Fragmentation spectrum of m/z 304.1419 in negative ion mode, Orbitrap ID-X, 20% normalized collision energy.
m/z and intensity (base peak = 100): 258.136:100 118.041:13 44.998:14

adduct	[M+HCOO]-
formula	C13H17N5O
fragments	258.136 C13H16N5O-; 118.041 C6H4N3-
neutral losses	CH2O2 (formic acid from the adduct) to 258.136
groups	amide, secondary amine, piperidine, imidazole, pyrimidine
smiles	CC1NCCCC1NC(=O)c1cnc2nccn2c1
name	rac-N-[(2R,3R)-2-methylpiperidin-3-yl]imidazo[1,2-a]pyrimidine-6-carboxamide
